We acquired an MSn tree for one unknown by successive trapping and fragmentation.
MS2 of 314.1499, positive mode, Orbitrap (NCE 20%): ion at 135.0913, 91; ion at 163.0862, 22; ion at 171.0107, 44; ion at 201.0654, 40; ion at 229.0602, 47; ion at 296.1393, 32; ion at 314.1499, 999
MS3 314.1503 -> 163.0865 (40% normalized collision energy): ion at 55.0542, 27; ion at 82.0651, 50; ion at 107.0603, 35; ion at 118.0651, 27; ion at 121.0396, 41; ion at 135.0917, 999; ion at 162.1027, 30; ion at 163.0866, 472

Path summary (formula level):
C17H20N3O3+ -(C8H9NO2)-> C9H11N2O+
{"adduct": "[M+H]+", "formula": "C17H19N3O3", "smiles": "O=C(Cc1cn2c(n1)CCCC2)NCc1ccc(C(=O)O)cc1"}
